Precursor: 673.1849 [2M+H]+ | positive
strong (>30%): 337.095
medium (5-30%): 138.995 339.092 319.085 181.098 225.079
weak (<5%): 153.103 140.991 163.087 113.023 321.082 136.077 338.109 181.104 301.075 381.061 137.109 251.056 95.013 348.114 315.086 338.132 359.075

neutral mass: 336.0877
formula: C16H17ClN2O4
fragments: 337.095 C16H18ClN2O4+, 319.085 C16H16ClN2O3+, 225.079 C11H14ClN2O+, 163.087 C9H11N2O+, 153.103 C8H13N2O+, 138.995 C7H4ClO+, 113.023 C5H5O3+
smiles: O=C(c1cccc(Cl)c1)N1CCN(C(=O)C2(C(=O)O)CC2)CC1
instrument: Bruker timsTOF Pro 2
collision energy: 20/40/60 eV combined
ccs: 236.2
